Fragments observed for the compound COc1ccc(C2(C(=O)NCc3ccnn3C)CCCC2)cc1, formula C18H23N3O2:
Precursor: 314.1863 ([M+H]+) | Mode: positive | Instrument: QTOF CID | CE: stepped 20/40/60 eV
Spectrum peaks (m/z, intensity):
strong (>30%): 95.0607 314.1865 175.1121 121.0651
medium (5-30%): 83.0603
weak (<5%): 91.0545 107.0495
